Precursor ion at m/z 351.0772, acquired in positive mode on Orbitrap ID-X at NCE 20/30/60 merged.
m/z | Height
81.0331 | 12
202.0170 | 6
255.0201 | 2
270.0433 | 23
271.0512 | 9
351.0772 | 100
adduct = [M+Na]+
candidate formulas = C17H16N2O3S (-0.6 ppm), C11H15F3N2O6 (-0.7 ppm), C12H19F3N2OS2 (-3.4 ppm), C10H13FN8O2S (+4.1 ppm); 40 CHNOPSFCl formulas within 5 ppm
formula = C17H16N2O3S
fragments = 271.0512 C12H12N2NaO2S+, 270.0433 C12H11N2NaO2S+, 81.0331 C5H5O+
smiles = COc1cccc2sc(N(Cc3ccco3)C(=O)C3CC3)nc12
